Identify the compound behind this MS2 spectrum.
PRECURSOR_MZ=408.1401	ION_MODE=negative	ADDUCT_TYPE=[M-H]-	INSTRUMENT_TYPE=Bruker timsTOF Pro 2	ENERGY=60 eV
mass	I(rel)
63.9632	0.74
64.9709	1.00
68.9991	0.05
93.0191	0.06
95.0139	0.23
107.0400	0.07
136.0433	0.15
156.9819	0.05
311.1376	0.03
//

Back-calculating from [M-H]-, 408.1401 + 1.0073 yields a neutral mass of 409.1474 Da.
Of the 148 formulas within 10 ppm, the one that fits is C19H24FN3O4S (+0.5 ppm, RDBE 9).
Here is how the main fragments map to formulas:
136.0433 C4H10NO2S-, loss of C15H13FN2O2
107.0400 C3H9NOS-, loss of C16H14FN2O3
64.9709 HO2S-, loss of C19H22FN3O2
63.9632 O2S-, loss of C19H23FN3O2
Assigned: 2-[5-(diethylsulfamoyl)-2-oxo-1,2-dihydropyridin-1-yl]-N-[2-(4-fluorophenyl)ethyl]acetamide / C19H24FN3O4S / CCN(CC)S(=O)(=O)c1ccc(=O)n(CC(=O)NCCc2ccc(F)cc2)c1
